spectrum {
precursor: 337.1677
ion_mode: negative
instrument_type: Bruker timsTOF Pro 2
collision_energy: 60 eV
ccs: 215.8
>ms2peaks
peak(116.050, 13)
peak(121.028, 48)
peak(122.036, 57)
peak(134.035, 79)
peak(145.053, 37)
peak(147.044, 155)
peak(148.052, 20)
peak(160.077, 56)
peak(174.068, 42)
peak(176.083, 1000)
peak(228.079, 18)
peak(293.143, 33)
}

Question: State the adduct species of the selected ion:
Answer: [M-H]-
Question: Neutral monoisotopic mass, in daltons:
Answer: 338.1743
Question: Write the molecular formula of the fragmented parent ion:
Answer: C19H21N4O2-
Question: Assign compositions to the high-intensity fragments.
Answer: 293.143 C17H17N4O-, 176.083 C9H10N3O-, 160.077 C10H10NO-, 134.035 C6H4N3O-, 122.036 C5H4N3O-
Question: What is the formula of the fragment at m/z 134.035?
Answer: C6H4N3O-
Question: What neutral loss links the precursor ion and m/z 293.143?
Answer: C2H4O
Question: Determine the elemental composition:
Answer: C19H22N4O2
Question: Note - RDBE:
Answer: 11
Question: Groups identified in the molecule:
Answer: amide; lactam; benzene ring; pyrazole
Question: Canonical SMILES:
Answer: CN1C(=O)CCc2cc(C(=O)Nc3cc(C4CCCC4)[nH]n3)ccc21
